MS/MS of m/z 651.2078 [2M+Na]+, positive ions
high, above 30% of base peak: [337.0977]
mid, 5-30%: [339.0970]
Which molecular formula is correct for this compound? C17H18N2O2S. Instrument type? Bruker timsTOF Pro 2. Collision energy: 20/40/60 eV combined. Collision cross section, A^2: 241.8.
